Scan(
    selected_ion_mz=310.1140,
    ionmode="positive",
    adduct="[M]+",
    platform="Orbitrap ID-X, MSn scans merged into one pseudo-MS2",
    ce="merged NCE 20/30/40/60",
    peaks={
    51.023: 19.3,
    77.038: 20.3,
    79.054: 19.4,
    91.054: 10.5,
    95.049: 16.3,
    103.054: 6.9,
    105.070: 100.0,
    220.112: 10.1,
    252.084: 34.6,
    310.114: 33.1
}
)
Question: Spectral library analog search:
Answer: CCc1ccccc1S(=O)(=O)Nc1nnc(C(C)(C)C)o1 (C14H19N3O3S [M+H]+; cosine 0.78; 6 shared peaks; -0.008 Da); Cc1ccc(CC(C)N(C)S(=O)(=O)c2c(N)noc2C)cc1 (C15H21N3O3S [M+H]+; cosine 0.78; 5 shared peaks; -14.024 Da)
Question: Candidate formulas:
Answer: C18H18N2OS (+1.8 ppm), C8H19FN8S2 (-4.1 ppm), C17H23ClOS (-4.1 ppm); 21 CHNOPSFCl formulas within 5 ppm
Question: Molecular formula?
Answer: C18H18N2OS
Question: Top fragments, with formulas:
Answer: 252.084 C16H14NS+, 105.070 C8H9+, 91.054 C7H7+, 79.054 C6H7+, 77.038 C6H5+
Question: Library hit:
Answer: 2-((1-(2-methylbenzyl)-1H-indol-3-yl)thio)acetamide
Question: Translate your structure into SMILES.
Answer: Cc1ccccc1Cn1cc(SCC(N)=O)c2ccccc21
